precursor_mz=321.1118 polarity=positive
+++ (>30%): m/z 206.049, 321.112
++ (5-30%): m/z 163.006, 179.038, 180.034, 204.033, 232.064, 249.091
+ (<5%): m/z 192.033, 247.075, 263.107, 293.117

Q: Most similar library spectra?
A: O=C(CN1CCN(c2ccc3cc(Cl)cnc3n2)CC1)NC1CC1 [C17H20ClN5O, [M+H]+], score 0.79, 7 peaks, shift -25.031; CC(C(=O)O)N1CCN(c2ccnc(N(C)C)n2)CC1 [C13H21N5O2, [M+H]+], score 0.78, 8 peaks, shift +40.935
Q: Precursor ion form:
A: [M+H]+
Q: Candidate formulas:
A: C8H16F4N6OS (+0.9 ppm), C15H17ClN4O2 (+1.6 ppm), C8H22ClN4O5P (+9.0 ppm); 69 CHNOPSFCl formulas within 10 ppm
Q: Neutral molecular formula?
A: C15H17ClN4O2
Q: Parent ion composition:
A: C15H18ClN4O2+
Q: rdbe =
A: 9
Q: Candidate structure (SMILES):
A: COCC(=O)N1CCN(c2ccc3cc(Cl)cnc3n2)CC1
Q: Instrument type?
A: Bruker timsTOF Pro 2
Q: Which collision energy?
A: 20/40/60 eV combined
Q: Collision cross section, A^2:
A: 175.9
